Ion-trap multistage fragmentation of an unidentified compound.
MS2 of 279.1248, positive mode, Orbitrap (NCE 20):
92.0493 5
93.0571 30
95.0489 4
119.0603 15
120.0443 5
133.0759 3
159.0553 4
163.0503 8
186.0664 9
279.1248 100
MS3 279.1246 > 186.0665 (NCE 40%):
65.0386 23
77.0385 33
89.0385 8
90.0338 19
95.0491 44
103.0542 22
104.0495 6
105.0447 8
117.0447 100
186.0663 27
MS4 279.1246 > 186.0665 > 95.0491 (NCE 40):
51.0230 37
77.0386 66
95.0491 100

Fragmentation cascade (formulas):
C16H15N4O+ -(C6H7N)-> C10H8N3O+
Identify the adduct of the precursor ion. [M+H]+. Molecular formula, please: C16H14N4O. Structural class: Carboxylic acids and derivatives / Amino acids, peptides, and analogues. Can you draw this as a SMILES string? CC1=NN(c2ccccc2)C(=O)C1N=Nc1ccccc1.
